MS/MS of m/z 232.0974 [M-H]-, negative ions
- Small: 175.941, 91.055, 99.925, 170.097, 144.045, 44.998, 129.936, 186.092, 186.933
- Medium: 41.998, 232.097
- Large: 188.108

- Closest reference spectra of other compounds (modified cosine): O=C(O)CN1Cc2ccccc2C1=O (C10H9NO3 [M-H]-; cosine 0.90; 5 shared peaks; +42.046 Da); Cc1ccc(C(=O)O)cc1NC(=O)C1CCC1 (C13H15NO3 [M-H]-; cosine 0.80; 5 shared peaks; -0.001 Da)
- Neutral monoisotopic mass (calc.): 233.1052
- Candidate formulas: C11H17F2NS (-1.3 ppm), C8H16ClN5O (+1.5 ppm), C13H15NO3 (-2.2 ppm), C8H15F4NO2 (+3.4 ppm); 6 CHNOPSFCl formulas within 5 ppm
- Formula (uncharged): C13H15NO3
- Peaks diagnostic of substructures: 41.998 = cyanate
- Based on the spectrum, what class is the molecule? Organic acids and derivatives / Carboxylic acids and derivatives
- NP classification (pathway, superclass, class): Alkaloids; Pseudoalkaloids; Isoindole alkaloids
- Putative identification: (2R)-3-methyl-2-(1-oxo-2,3-dihydro-1H-isoindol-2-yl)butanoic acid
- Structural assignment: CC(C)C(C(=O)O)N1Cc2ccccc2C1=O
- Known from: Hericium erinaceus
- Instrument: Orbitrap ID-X
- Collision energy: stepped or merged NCE 20/30/60
